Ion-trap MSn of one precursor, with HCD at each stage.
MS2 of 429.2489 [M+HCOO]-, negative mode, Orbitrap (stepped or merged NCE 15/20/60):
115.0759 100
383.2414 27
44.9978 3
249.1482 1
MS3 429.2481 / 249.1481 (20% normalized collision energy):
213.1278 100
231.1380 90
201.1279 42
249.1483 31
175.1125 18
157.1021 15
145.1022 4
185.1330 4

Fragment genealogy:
C22H37O8-, minus C7H16O5 gives C15H21O3-
Q: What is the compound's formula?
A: C21H36O6
Q: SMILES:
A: CCCCCC(=O)OC1C=C(CO)C(O)(CO)C2(C)C(O)CCC(C)(C)C12
Q: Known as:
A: Nanangenine G
